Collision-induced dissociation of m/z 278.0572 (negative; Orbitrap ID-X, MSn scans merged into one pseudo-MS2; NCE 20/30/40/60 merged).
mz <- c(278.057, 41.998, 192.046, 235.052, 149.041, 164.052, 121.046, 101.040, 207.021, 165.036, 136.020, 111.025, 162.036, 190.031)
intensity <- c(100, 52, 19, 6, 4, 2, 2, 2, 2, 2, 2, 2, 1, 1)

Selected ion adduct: [M-H]-
Molecular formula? C12H10FN3O4
To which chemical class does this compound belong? Organoheterocyclic compounds > Azolidines > Imidazolidines
Functional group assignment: amide; imide; urea; benzene ring; aryl fluoride
So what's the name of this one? Fidarestat
Structure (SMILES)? NC(=O)C1CC2(NC(=O)NC2=O)c2cc(F)ccc2O1
